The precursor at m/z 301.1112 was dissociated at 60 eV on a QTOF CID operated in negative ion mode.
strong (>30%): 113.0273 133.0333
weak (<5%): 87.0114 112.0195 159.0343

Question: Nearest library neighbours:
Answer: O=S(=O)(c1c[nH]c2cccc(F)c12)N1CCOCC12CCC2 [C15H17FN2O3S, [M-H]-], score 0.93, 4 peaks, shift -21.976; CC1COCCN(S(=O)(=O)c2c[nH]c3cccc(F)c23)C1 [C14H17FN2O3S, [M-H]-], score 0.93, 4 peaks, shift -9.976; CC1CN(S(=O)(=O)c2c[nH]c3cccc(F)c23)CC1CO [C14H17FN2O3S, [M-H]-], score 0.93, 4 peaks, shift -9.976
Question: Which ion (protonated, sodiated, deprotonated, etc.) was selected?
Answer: [M-H]-
Question: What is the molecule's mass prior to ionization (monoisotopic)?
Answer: 302.1179
Question: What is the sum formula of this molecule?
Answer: C15H15FN4O2
Question: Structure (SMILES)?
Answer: Cn1nc(C)c(NC(=O)c2cc3c(F)cccc3[nH]2)c1OC
